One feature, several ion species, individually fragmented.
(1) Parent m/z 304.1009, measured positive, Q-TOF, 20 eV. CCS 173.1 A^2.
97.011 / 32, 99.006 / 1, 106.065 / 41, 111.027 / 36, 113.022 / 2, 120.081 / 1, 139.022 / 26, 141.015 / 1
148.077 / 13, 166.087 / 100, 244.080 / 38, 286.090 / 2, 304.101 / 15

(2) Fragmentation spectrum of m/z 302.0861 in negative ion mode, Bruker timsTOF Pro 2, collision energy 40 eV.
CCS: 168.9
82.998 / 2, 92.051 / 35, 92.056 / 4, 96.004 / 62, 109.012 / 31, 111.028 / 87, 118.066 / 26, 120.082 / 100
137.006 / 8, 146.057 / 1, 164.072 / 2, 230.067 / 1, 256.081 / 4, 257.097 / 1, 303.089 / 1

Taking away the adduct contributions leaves 303.0936 from 304.1009 as [M+H]+, 303.0934 from 302.0861 as [M-H]-.
Elemental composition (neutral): C16H17NO3S. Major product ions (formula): from the [M-H]- precursor, 120.082 C8H10N-; 111.028 C6H7S-; 109.012 C6H5S-; 96.004 C5H4S-; 92.051 C6H6N-. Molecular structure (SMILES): O=C(O)CCc1ccc(NC(=O)CCc2ccsc2)cc1.
